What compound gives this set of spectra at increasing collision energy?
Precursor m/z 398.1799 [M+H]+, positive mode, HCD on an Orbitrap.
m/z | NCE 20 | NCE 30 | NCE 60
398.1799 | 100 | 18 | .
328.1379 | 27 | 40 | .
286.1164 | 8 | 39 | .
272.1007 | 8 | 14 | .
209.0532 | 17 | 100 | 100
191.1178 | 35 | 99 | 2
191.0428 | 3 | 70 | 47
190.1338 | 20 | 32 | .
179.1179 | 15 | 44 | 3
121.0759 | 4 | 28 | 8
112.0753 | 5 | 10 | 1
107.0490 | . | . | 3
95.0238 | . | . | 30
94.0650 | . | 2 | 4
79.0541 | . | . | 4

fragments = 328.1379 C14H17F3N5O+; 286.1164 C13H15F3N3O+; 272.1007 C12H13F3N3O+; 191.1178 C11H15N2O+; 191.0428 C7H6F3N2O+; 190.1338 C11H16N3+; 179.1179 C10H15N2O+; 121.0759 C7H9N2+
formula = C18H22F3N5O2
smiles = CC(C)c1nnc(C23CCC2CCN3C(=O)c2ccn(CCC(F)(F)F)n2)o1
